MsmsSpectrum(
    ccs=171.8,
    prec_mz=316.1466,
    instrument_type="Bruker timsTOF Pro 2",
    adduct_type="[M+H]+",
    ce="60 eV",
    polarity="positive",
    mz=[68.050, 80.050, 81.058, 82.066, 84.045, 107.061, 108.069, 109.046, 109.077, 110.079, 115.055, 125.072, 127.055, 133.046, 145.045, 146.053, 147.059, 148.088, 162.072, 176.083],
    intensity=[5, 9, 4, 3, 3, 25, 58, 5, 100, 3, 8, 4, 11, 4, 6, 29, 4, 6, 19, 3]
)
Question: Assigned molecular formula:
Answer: C17H18FN3O2
Question: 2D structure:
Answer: Cc1cc(C(=O)N2CC(O)CC2c2ccc(F)cc2)nc(C)n1
